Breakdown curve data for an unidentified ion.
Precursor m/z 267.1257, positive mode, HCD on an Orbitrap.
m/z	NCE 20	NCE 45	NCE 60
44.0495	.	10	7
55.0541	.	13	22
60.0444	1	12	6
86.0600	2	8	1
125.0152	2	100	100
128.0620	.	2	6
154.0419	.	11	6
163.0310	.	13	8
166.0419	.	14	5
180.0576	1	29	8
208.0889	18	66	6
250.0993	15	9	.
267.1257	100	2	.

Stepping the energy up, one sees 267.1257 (C14H20ClN2O+) lose its lead to 125.0152 (C7H6Cl+).
{"adduct": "[M+H]+", "fragments": "250.0993 C14H17ClNO+; 208.0889 C12H15ClN+; 180.0576 C10H11ClN+; 166.0419 C9H9ClN+; 163.0310 C10H8Cl+; 154.0419 C8H9ClN+; 125.0152 C7H6Cl+; 60.0444 C2H6NO+", "formula": "C14H19ClN2O", "smiles": "CC(=O)NC1CCNC(Cc2ccc(Cl)cc2)C1"}
